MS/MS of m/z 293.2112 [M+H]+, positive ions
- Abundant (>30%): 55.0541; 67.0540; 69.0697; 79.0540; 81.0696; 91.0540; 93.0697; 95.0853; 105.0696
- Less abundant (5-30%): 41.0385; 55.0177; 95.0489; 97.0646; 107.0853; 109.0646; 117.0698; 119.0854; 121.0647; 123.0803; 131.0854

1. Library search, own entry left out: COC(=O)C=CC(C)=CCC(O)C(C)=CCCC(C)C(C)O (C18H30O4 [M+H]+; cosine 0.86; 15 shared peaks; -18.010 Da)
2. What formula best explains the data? C18H28O3
3. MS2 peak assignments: 81.0696 C6H9+; 79.0540 C6H7+; 67.0540 C5H7+
4. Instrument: Orbitrap ID-X
5. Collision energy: NCE 60%
